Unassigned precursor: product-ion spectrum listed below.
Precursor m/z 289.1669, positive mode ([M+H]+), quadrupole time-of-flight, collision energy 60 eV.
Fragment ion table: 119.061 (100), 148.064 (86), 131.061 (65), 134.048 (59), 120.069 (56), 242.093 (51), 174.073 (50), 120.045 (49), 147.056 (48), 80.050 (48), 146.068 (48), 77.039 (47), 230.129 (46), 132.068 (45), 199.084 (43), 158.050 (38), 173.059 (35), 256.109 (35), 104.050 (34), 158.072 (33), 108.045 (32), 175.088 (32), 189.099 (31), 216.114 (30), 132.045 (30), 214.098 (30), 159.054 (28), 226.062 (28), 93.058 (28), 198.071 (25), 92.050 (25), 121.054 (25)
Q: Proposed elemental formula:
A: C15H20N4O2
Q: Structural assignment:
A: c1cccc(-n2nc(C(C)(C)C)cc2NC(N)=O)c1OC
